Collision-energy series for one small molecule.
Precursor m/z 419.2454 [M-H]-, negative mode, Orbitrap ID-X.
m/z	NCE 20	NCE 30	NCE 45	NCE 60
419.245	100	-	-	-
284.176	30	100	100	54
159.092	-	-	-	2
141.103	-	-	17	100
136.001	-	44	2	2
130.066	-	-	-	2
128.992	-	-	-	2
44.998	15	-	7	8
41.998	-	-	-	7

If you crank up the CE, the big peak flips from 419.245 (C25H31N4O2-) to 141.103 (C7H13N2O-).
FRAGMENTS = 284.176 C17H22N3O-; 141.103 C7H13N2O-
FORMULA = C25H32N4O2
SMILES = Cc1[nH]c(C(=O)N2CCC(CC(=O)NCCc3c[nH]c4ccccc34)CC2)c(C)c1C
